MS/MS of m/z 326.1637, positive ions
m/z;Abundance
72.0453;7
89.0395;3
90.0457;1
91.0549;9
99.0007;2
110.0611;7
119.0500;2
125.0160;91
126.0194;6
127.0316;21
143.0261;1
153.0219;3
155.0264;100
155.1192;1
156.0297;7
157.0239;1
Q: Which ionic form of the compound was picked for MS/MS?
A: [M+H]+
Q: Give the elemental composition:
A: C16H24ClN3O2
Q: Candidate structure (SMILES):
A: O(C)c1cccc(Cl)c1CNC1CCN(C(=O)N(C)C)CC1
Q: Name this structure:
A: 4-{[(2-chloro-6-methoxyphenyl)methyl]amino}-N,N-dimethylpiperidine-1-carboxamide
Q: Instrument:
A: Bruker timsTOF Pro 2
Q: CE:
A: 40 eV
Q: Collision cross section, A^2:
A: 172.5
